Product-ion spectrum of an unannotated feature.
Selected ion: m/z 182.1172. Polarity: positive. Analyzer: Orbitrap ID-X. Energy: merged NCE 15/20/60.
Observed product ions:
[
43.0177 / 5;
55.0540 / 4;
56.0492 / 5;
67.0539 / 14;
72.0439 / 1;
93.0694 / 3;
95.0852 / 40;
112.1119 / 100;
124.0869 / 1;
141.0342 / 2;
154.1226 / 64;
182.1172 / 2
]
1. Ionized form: [M+H-H2O]+
2. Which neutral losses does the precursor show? CO (carbon monoxide) to 154.1226
3. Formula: C10H17NO3
4. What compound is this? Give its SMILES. CC(=O)NC1(C(=O)O)CCC(C)CC1
